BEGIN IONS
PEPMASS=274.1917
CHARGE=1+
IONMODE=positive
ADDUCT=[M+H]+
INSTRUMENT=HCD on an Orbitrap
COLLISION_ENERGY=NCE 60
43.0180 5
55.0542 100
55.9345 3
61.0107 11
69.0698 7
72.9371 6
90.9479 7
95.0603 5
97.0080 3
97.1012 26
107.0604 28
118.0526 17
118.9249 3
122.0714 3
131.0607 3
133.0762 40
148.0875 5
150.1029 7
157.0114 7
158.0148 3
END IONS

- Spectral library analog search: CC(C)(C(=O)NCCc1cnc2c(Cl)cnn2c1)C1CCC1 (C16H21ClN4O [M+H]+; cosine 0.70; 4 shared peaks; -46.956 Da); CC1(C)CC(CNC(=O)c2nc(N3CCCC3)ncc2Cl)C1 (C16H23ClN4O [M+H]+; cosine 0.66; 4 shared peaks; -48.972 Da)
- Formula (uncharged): C16H23N3O
- Translate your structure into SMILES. CC1(C)CCC(C(=O)NC2(c3ncccn3)CCC2)C1
